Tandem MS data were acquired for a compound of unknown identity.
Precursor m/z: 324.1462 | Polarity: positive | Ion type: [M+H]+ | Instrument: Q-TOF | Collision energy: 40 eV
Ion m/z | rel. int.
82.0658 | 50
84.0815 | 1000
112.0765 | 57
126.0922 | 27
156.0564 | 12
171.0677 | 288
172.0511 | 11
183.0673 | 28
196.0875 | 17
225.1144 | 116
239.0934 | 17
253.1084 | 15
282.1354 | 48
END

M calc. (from [M+H]+): 324.1462 - 1.0073 = 323.1389 Da
Mass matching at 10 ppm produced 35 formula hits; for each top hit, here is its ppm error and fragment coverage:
C14H18FN5O3 -1.4 ppm, 98%
C17H17N5O2 +2.2 ppm, 100%
C15H22N3O3P -3.0 ppm, 99%
C9H21N7O4S +4.2 ppm, 99%
Looks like C17H17N5O2 is the answer: fragments fit, +2.2 ppm, RDBE 12.
What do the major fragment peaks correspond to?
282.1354 C15H16N5O+, loss of ketene (C2H2O)
225.1144 C13H13N4+, loss of C4H5NO2
171.0677 C9H7N4+, loss of C8H11NO2
112.0765 C6H10NO+, loss of C11H8N4O
84.0815 C5H10N+, loss of C12H8N4O2
82.0658 C5H8N+, loss of C12H10N4O2
Give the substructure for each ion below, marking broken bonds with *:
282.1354 *N1CCC(C)(c2nc(-c3ccc4nccnc4c3)no2)C1
84.0815 *N1CCC(*)(C)C1
82.0658 *N1CCC(*)(C)C1
Answer: C17H17N5O2, CC(=O)N1CCC(C)(c2nc(-c3ccc4nccnc4c3)no2)C1
Closely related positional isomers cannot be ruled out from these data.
